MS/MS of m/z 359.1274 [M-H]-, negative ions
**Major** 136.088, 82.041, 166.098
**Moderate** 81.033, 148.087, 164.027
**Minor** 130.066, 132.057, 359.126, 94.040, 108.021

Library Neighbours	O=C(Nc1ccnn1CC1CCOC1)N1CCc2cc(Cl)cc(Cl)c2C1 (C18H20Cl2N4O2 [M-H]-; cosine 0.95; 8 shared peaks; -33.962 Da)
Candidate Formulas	C18H21ClN4O2 (-1.7 ppm), C16H20ClF3N4 (+5.0 ppm), C14H24F3O5P (+9.3 ppm); 94 CHNOPSFCl formulas within 10 ppm
Formula	C18H21ClN4O2
Smiles	C(C1CCOC1)n1nccc1NC(=O)N1CCc2c(Cl)cccc2C1
Instrument	Bruker timsTOF Pro 2
Collision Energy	40 eV
Ccs	187.6
